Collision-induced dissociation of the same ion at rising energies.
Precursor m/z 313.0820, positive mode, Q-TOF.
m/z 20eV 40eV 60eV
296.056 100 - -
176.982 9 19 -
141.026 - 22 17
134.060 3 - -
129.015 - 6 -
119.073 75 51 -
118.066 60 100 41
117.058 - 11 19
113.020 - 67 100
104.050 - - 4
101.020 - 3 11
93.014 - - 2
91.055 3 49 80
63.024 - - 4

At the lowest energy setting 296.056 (C14H12F2NO2S+) is the base peak; at the highest, 113.020 (C6H3F2+) is.
{"adduct": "[M+H]+", "fragments": "296.056 C14H12F2NO2S+, 176.982 C6H3F2O2S+, 119.073 C8H9N+, 118.066 C8H8N+, 117.058 C8H7N+, 113.020 C6H3F2+, 91.055 C7H7+", "formula": "C14H14F2N2O2S", "smiles": "c1ccccc1C(N)CNS(=O)(=O)c1cc(F)ccc1F"}
